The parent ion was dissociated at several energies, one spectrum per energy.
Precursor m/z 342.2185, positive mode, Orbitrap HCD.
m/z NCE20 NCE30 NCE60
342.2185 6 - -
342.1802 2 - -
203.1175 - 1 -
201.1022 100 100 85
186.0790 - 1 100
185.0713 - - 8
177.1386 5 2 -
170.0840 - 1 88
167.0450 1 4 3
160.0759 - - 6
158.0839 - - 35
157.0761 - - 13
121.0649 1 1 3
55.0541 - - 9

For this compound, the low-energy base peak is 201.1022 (C12H13N2O+) and the high-energy base peak is 186.0790 (C11H10N2O+).
Adduct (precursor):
[M+H]+
Note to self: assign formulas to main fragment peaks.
201.1022 C12H13N2O+; 186.0790 C11H10N2O+; 170.0840 C11H10N2+; 158.0839 C10H10N2+; 157.0761 C10H9N2+
Neutral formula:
C20H27N3O2
2D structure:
COc1ccc(C(NC(=O)C2CCCCCC2)c2nccn2C)cc1
